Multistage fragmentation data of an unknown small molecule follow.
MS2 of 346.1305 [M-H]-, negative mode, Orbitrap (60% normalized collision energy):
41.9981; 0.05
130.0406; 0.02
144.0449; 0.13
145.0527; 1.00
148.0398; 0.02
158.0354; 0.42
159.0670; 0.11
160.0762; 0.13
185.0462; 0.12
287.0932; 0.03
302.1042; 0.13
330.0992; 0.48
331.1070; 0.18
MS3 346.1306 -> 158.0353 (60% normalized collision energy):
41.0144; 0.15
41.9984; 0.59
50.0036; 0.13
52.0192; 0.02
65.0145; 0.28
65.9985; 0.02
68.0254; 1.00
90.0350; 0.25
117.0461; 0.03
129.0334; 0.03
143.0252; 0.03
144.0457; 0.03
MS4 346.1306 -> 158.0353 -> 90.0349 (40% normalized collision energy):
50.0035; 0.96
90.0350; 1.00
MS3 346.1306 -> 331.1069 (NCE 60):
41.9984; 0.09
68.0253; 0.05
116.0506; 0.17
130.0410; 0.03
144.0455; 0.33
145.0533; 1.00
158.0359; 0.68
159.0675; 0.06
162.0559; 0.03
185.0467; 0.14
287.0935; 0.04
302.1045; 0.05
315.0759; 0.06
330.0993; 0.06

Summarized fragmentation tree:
C19H16N5O2- -(CH3)-> C18H13N5O2-
Formula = C19H17N5O2
Smiles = O=C1Nc2ccc(C(=O)Nc3ccc(-n4cnnc4)cc3)cc2C1(C)C
